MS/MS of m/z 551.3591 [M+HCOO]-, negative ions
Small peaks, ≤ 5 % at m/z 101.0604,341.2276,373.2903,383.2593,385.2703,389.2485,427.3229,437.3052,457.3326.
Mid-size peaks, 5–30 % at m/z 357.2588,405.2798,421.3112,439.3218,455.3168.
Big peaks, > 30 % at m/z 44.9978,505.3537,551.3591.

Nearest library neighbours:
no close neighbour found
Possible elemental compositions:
C30H50O6 (+0.3 ppm), C24H51N4O5P (+2.3 ppm), C26H52ClFN4S (+4.7 ppm); 29 CHNOPSFCl formulas within 5 ppm
Proposed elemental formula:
C30H50O6
Assign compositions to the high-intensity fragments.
505.3537 C30H49O6-, 457.3326 C29H45O4-, 455.3168 C29H43O4-, 439.3218 C29H43O3-, 437.3052 C29H41O3-, 421.3112 C29H41O2-, 405.2798 C28H37O2-
Groups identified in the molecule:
alcohol
Write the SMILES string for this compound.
CC1(C)CC2C3=CCC4C5(C)CCC(O)C(C)(CO)C5CCC4(C)C3(C)CC(O)C2(CO)C(O)C1O
Which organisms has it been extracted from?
Gymnema sylvestre, Camellia sasanqua, among others
Which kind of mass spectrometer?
Orbitrap ID-X
Which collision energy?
stepped or merged NCE 20/30/60
